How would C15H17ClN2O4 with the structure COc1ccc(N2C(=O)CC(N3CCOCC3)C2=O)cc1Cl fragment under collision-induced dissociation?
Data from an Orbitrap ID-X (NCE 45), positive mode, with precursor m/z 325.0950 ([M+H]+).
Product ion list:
intense, over 30%:
114.0909 [C6H12NO+], 140.0703 [C7H10NO2+]
moderate, 5 to 30%:
55.0176 [C3H3O+], 70.0648 [C4H8N+], 72.0440 [C3H6NO+], 86.0596 [C4H8NO+], 98.0596 [C5H8NO+], 126.0545 [C6H8NO2+], 156.0207 [C7H7ClNO+], 168.0208 [C8H7ClNO+], 184.0158 [C8H7ClNO2+], 196.0158 [C9H7ClNO2+], 238.0265 [C11H9ClNO3+], 239.0580 [C11H12ClN2O2+], 283.0846 [C13H16ClN2O3+], 297.1004 [C14H18ClN2O3+]
